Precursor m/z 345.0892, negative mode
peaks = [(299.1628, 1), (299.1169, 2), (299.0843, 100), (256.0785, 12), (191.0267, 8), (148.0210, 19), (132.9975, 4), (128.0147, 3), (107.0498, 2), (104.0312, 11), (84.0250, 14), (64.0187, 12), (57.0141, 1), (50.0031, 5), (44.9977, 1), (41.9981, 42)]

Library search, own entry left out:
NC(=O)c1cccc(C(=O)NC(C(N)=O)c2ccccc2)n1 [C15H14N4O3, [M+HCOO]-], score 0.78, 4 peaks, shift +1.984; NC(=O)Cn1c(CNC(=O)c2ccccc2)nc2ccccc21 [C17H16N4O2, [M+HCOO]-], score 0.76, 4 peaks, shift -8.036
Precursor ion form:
[M+HCOO]-
Empirical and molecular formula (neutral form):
C13H14F2N2O4
Characteristic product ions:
41.9981 = cyanate
What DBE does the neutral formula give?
7
SMILES:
NC(=O)C(F)(F)C1(O)CN(C(=O)OCc2ccccc2)C1
Which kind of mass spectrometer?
Orbitrap ID-X
Energy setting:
stepped or merged NCE 15/20/60
